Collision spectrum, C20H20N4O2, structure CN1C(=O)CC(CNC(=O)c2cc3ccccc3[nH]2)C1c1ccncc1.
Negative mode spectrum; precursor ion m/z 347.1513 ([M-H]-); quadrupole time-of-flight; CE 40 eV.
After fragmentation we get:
30-100% | 116.051 [C8H6N-]
5-30% | 159.056 [C9H7N2O-], 181.077 [C12H9N2-], 225.068 [C13H9N2O2-], 347.151 [C20H19N4O2-]
0-5% | 207.057 [C13H7N2O-]
